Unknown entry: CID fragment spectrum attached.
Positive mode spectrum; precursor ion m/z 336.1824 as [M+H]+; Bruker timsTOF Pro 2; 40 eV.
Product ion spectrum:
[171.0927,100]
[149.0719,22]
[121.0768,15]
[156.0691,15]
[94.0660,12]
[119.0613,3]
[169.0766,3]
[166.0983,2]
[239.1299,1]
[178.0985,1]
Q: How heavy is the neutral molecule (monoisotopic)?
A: 335.1746
Q: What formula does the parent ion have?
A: C19H22N5O+
Q: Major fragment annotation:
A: 171.0927 C11H11N2+, 149.0719 C8H9N2O+, 121.0768 C7H9N2+
Q: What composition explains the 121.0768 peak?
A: C7H9N2+
Q: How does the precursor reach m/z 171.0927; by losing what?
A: C8H11N3O
Q: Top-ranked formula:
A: C19H21N5O
Q: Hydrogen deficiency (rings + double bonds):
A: 12
Q: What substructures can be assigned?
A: amide, aniline nitrogen, benzene ring, pyridine, pyrrolidine, imidazole
Q: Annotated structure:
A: CCNc1cc(C(=O)N2CCCC2c2nc3ccccc3[nH]2)ccn1
